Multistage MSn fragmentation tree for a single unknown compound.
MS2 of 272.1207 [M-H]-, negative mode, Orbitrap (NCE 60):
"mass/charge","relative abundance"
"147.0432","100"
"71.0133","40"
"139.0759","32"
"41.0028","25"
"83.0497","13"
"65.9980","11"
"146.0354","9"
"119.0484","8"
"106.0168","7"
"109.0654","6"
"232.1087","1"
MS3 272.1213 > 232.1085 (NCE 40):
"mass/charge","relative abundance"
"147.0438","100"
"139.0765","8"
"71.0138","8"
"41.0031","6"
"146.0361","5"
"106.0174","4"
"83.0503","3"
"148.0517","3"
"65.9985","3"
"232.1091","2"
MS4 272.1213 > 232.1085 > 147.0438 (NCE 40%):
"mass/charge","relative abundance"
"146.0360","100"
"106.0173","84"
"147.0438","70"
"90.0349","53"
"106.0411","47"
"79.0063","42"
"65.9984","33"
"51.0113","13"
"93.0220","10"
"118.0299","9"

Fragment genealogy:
C12H16F2N3O2- -(F2H2)-> C12H14N3O2- -(C5H9O)-> C7H5N3O-
Question: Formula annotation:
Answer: C12H17F2N3O2
Question: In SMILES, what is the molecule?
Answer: N(C(=O)CC1CCOCC1)c1c(C(F)F)n[nH]c1C
Question: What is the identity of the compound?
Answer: N-[3-(difluoromethyl)-5-methyl-1H-pyrazol-4-yl]-2-(oxan-4-yl)acetamide
